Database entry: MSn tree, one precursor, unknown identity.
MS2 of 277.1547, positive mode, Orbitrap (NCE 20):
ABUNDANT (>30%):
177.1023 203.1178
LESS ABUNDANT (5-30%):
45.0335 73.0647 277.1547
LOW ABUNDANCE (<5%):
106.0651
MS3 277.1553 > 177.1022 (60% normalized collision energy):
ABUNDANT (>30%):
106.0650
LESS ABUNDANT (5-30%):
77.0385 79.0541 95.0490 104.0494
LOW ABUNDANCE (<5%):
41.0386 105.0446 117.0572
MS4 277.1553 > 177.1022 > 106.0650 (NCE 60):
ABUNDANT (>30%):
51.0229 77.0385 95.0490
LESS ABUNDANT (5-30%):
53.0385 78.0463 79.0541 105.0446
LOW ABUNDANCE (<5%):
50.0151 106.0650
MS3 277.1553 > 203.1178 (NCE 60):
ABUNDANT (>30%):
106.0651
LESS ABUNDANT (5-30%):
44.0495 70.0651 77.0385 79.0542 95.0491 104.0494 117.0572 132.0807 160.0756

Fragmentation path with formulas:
C15H21N2O3+ -(C5H8O2)-> C10H13N2O+ -(C3H5NO)-> C7H8N+
C15H21N2O3+ -(C3H6O2)-> C12H15N2O+
ADDUCT	[M+H]+
FORMULA	C15H20N2O3
SMILES	CCOC(C)C(=O)NC1CCN(c2ccccc2)C1=O
